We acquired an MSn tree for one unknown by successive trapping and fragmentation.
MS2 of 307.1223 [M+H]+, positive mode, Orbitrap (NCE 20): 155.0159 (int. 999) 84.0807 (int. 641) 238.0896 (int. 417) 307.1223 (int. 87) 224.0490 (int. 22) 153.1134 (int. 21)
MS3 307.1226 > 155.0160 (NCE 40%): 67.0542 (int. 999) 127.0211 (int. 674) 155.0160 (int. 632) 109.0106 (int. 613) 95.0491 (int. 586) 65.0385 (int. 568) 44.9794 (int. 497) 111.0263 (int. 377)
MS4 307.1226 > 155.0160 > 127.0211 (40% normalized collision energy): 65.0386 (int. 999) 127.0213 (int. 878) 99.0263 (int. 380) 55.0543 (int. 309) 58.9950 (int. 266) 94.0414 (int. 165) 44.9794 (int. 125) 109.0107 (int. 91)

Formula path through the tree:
C14H19N4O2S+ -(C7H12N4)-> C7H7O2S+ -(CO)-> C6H7OS+
Formula	C14H18N4O2S
Name	5-methyl-4-{[3-(1H-1,2,4-triazol-1-yl)piperidin-1-yl]methyl}thiophene-2-carboxylic acid
Smiles	Cc1sc(C(=O)O)cc1CN1CCCC(n2cncn2)C1
